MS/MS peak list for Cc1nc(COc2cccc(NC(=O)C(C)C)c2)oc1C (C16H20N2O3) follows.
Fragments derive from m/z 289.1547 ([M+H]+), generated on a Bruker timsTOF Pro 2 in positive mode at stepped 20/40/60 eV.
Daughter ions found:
110.061 100 C6H8NO+
180.102 28 C10H14NO2+
219.113 5 C12H15N2O2+
271.145 3 C16H19N2O2+
289.155 18 C16H21N2O3+
CCS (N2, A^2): 165.5
